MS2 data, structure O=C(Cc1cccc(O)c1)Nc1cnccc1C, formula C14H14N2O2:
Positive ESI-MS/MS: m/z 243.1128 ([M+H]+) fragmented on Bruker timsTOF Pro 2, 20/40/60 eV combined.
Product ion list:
[243.113, 1.00]
[109.076, 0.59]
[135.056, 0.45]
[92.049, 0.08]
[82.065, 0.08]
[77.038, 0.07]
[80.049, 0.07]
[108.068, 0.05]
[110.060, 0.04]
[67.042, 0.03]
[79.054, 0.02]
CCS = 156.5
